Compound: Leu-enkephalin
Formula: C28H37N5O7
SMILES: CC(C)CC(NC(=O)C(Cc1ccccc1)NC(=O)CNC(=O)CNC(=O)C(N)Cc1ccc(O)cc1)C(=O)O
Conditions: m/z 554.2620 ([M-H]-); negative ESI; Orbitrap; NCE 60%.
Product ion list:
{73.0402, 23} {95.0247, 44} {112.0513, 44} {113.0352, 18} {119.0499, 17} {128.0460, 13} {130.0618, 100} {130.0870, 84} {169.0727, 61} {179.0821, 16}
{216.1385, 18} {236.1037, 16}
